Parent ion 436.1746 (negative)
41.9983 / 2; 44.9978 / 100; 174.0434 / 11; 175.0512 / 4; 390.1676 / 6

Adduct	[M+HCOO]-
Neutral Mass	391.1757
Formula	C20H21N7O2
Fragments	390.1676 C20H20N7O2-, 175.0512 C9H7N2O2-, 174.0434 C9H6N2O2-
Diagnostic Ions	41.9983 = cyanate
Smiles	Cn1cnc2ncnc(N3CCC(N4CC(=O)N(c5ccccc5)C4=O)CC3)c21
Name	1-[1-(7-methyl-7H-purin-6-yl)piperidin-4-yl]-3-phenylimidazolidine-2,4-dione
Instrument	Orbitrap ID-X, MSn scans merged into one pseudo-MS2
Collision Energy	merged NCE 15/20/40/60
